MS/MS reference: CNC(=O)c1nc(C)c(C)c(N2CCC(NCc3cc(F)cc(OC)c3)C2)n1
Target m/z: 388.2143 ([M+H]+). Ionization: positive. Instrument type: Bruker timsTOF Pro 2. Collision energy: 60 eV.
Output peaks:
+++, over 30% | 109.0460 [C7H6F+]; 139.0566 [C8H8FO+]
++, 5 to 30% | 134.0725; 146.0728; 162.0925; 163.0989; 174.1035; 205.1095
